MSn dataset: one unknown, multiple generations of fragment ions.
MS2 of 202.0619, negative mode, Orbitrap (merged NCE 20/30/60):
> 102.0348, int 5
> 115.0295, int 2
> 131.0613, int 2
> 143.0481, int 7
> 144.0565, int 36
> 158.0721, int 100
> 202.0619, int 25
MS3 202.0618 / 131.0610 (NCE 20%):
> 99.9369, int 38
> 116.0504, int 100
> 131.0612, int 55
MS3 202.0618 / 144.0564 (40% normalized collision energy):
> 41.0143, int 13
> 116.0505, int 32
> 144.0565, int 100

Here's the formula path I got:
C10H8N3O2-, minus C2H2O2 gives C8H6N3-
- Which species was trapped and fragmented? [M-H]-
- Which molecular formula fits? C10H9N3O2
- Give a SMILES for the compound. Cn1ncnc1-c1ccc(C(=O)O)cc1
